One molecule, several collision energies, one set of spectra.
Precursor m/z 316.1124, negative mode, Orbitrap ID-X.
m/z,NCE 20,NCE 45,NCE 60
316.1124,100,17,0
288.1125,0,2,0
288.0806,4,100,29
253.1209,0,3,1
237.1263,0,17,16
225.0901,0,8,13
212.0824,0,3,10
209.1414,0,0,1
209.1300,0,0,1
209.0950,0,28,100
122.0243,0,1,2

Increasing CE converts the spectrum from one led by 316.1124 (C16H18N3O2S-) to one led by 209.0950 (C13H11N3-).
1. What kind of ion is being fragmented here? [M-H]-
2. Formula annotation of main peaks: 288.0806 C14H14N3O2S-; 237.1263 C15H15N3-; 209.0950 C13H11N3-
3. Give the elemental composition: C16H19N3O2S
4. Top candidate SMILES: O=S(C)(=O)c1ccc(Nc2cc(C3CCC3)nc(C)n2)cc1
